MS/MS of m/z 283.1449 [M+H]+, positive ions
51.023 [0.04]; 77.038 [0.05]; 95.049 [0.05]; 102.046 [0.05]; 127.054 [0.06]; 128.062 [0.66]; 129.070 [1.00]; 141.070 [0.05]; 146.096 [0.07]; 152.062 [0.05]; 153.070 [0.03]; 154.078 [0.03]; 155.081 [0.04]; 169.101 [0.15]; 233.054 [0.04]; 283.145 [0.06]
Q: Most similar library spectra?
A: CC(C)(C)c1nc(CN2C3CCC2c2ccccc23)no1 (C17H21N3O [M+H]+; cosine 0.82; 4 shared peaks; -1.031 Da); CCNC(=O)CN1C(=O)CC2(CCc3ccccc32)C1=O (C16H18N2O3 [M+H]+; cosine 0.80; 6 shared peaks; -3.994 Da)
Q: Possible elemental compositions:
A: C10H18N8S (+0.4 ppm), C8H20FN6O2P (+2.4 ppm), C17H18N2O2 (+2.8 ppm), C7H19FN8OS (-3.7 ppm); 12 CHNOPSFCl formulas within 5 ppm
Q: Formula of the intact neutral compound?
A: C17H18N2O2
Q: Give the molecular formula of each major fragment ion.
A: 146.096 C10H12N+, 129.070 C10H9+, 128.062 C10H8+
Q: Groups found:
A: amide, benzene ring
Q: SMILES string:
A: O=C(NC1C2Cc3ccccc3C21)C1CC(C2CC2)=NO1
Q: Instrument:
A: Orbitrap ID-X, MSn scans merged into one pseudo-MS2
Q: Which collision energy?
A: NCE 15/20/40/60 merged
